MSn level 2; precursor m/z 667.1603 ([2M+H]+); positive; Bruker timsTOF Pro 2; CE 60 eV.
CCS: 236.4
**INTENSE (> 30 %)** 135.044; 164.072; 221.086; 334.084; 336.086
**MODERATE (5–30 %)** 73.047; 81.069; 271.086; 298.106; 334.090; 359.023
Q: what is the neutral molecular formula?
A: C17H16ClNO4
Q: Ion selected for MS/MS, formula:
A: C34H33Cl2N2O8+
Q: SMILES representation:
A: O=C(Nc1cc2c(cc1Cl)OCCCO2)c1ccoc1C1CC1
